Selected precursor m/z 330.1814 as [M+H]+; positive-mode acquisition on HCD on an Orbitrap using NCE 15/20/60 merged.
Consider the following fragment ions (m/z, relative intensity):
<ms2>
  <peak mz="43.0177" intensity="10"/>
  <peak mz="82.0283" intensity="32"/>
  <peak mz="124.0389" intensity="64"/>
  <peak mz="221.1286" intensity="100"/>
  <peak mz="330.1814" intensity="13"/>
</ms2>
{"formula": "C18H23N3O3", "smiles": "Cc1cc(OCC2CCCN(C(=O)c3c(C)noc3C)C2)ccn1"}
